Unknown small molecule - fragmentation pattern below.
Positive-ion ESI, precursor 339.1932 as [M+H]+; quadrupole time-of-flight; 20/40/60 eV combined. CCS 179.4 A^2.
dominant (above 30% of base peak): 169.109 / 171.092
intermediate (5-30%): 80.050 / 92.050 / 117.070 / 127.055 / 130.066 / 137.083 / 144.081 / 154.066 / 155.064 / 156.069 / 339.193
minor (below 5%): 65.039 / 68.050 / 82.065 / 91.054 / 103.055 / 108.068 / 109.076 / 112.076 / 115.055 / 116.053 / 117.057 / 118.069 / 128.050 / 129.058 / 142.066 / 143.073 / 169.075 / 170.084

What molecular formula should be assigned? C18H22N6O. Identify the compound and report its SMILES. COC1CN(Cc2cn[nH]c2-c2cccc(C)c2)CC1c1c[nH]nn1.
